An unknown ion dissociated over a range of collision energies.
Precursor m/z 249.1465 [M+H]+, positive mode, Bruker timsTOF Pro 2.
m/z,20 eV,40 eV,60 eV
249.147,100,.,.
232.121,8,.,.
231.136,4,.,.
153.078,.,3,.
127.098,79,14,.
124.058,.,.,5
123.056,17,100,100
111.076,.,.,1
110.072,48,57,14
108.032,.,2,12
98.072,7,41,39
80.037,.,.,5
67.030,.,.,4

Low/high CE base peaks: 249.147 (C11H17N6O+) / 123.056 (C6H7N2O+).
{"fragments": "127.098 C5H11N4+, 123.056 C6H7N2O+, 110.072 C5H8N3+, 98.072 C4H8N3+", "formula": "C11H16N6O", "smiles": "CCc1cc(C(=O)NCc2nnc(C)n2C)[nH]n1"}
